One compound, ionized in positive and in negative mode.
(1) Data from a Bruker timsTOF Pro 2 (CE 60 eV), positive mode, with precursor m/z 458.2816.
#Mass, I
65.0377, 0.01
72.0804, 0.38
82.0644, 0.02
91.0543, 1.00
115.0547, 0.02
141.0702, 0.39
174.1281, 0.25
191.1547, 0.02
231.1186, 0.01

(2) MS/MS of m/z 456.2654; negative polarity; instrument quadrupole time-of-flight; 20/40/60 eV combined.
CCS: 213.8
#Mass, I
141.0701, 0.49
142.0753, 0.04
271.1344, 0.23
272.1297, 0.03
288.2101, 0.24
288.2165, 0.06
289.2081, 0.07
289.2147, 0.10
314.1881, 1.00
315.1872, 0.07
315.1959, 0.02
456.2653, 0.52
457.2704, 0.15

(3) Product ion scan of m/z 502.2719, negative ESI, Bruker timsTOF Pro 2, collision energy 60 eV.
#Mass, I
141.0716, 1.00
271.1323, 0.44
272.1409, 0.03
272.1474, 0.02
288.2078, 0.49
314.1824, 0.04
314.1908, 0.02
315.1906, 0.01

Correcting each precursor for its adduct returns 457.2743 from 458.2816 as [M+H]+; 457.2727 from 456.2654 as [M-H]-; 457.2737 from 502.2719 as [M+HCOO]-.
Identify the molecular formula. C29H35N3O2
Main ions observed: from the [M+HCOO]- precursor, 288.2078 C17H26N3O-; 141.0716 C11H9-
Name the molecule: N-(1-benzylpiperidin-4-yl)-3-methyl-2-[2-(naphthalen-1-yl)acetamido]butanamide
Annotated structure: CC(C)C(NC(=O)Cc1cccc2ccccc12)C(=O)NC1CCN(Cc2ccccc2)CC1
